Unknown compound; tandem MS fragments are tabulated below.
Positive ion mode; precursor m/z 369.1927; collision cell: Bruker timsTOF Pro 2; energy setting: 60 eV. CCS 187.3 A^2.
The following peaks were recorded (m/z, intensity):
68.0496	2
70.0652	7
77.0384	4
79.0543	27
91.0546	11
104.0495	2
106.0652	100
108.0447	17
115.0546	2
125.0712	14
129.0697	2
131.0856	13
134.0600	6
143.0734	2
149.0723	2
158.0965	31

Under [M+H]+, neutral M equals 369.1927 - 1.0073 = 368.1854 Da.
59 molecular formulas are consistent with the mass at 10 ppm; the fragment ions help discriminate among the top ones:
C13H24N10OS -0.3 ppm, 100%
C17H25FN4O4 -1.5 ppm, 100%
C20H24N4O3 +1.6 ppm, 100%
Parsimony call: C20H24N4O3 (+1.6 ppm, RDBE 11) beats C13H24N10OS, which covers the fragments equally but needs more heteroatom kinds.
Going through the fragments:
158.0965 C11H12N+, loss of C9H13N3O3
134.0600 C8H8NO+, loss of C12H17N3O2
131.0856 C10H11+, loss of C10H14N4O3
125.0712 C6H9N2O+, loss of C14H16N2O2
108.0447 C6H6NO+, loss of C14H19N3O2
106.0652 C7H8N+, loss of C13H17N3O3
91.0546 C7H7+, loss of C13H18N4O3; benzyl/tropylium
79.0543 C6H7+, loss of C14H18N4O3
70.0652 C4H8N+, loss of C16H17N3O3; pyrrolinium (proline/pyrrolidine immonium)
Fragmentation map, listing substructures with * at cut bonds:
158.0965 *C1CCN(C(*)c2ccccc2)C1
134.0600 *C(C(N)=O)c1ccccc1
125.0712 *C1CCN(C(*)C(N)=O)C1
108.0447 *Cc1cc(O*)ccn1
We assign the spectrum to N-{[4-({1-[carbamoyl(phenyl)methyl]pyrrolidin-3-yl}oxy)pyridin-2-yl]methyl}acetamide, formula C20H24N4O3, SMILES CC(=O)NCc1cc(OC2CCN(C(C(N)=O)c3ccccc3)C2)ccn1.
